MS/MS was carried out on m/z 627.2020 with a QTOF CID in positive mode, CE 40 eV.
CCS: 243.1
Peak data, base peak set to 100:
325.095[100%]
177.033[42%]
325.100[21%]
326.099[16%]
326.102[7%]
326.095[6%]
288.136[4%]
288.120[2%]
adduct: [2M+Na]+
neutral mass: 302.1067
formula: C16H15FN2O3
